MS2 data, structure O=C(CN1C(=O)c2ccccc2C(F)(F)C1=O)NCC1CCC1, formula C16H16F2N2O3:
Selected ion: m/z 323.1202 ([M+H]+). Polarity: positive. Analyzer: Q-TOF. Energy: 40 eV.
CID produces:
major, above 30% of base peak: [130.0294	182.0416	192.0458]
moderate, 5-30%: [126.0920	134.0407	135.0247	137.0401	144.0442	150.0351	163.0195	164.0511	178.0307	210.0369]
minor, below 5%: [69.0703	84.0820	107.0300	132.0447	151.0199	159.0554	162.0360]
Collision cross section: 170.9
